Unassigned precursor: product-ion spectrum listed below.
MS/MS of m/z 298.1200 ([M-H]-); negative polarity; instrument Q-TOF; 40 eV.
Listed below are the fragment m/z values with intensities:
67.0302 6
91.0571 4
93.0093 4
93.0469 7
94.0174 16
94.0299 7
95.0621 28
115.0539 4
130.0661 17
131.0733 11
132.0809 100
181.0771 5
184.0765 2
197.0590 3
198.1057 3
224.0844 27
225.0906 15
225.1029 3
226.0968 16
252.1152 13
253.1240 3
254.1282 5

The [M-H]- assignment implies a neutral mass of 298.1200 + 1.0073 = 299.1273 Da.
Considering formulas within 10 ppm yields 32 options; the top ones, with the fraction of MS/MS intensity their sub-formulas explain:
C16H17N3O3 +1.0 ppm, 99%
C10H18N7O2P +4.4 ppm, 98%
C9H14FN9O2 +6.1 ppm, 99%
Tied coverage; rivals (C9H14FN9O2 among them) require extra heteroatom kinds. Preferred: C16H17N3O3, +1.0 ppm, RDBE 10.
So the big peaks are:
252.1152 C15H14N3O-, loss of formic acid (or H2O + CO) (CH2O2)
226.0968 C13H12N3O-, loss of C3H4O2
224.0844 C13H10N3O-, loss of C3H6O2 (methyl acetate or propionic acid)
132.0809 C9H10N-, loss of C7H6N2O3
130.0661 C9H8N-, loss of C7H8N2O3
95.0621 C5H7N2-, loss of C11H9NO3
94.0299 C5H4NO-, loss of C11H12N2O2
94.0174 C4H2N2O-, loss of C12H14NO2
93.0469 C5H5N2-, loss of C11H11NO3
Bond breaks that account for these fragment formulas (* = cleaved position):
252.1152 *C1CC1c1ccc(NC(=O)c2cnn(CC)c2)cc1
224.0844 *C1CC1c1ccc(NC(=O)c2cnn(*)c2)cc1
132.0809 *Nc1ccc(C2CC2*)cc1
130.0661 *Nc1ccc(C2CC2*)cc1
The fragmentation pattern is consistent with CCn1cc(C(=O)Nc2ccc(C3CC3C(=O)O)cc2)cn1, formula C16H17N3O3.
Closely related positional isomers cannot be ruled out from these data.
